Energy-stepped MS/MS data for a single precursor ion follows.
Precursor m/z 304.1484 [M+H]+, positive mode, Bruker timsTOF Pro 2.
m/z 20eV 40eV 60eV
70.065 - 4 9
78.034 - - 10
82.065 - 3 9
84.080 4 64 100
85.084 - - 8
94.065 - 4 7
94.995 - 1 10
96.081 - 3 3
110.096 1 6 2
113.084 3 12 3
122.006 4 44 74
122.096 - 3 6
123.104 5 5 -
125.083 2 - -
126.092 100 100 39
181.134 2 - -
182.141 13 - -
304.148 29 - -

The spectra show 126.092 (C7H12NO+) as the strongest signal at low energy, with 84.080 (C5H10N+) taking its place at high energy.
FRAGMENTS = 182.141 C10H18N2O+, 126.092 C7H12NO+, 122.006 C6H4NS+, 113.084 C6H11NO+, 84.080 C5H10N+
FORMULA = C16H21N3OS
SMILES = CC(=O)N(CC1CCCN1Cc1cc(C#N)cs1)C1CC1
